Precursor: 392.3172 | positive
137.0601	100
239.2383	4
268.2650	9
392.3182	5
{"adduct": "[M+H]+", "candidate_formulas": "C21H42FNO4 (+0.3 ppm), C17H41N7OS (+1.5 ppm), C22H38FN5 (-3.1 ppm), C24H41NO3 (+3.3 ppm), C22H43F2NS (+3.8 ppm)", "formula": "C24H41NO3", "precursor_ion": "C24H42NO3+", "fragments": "268.2650 C17H34NO+; 239.2383 C16H31O+; 137.0601 C8H9O2+", "smiles": "CCCCCCCCCCCCCCCC(=O)NCc1ccc(O)c(OC)c1", "name": "Palvanil", "instrument": "Orbitrap ID-X", "collision_energy": "NCE 15%"}
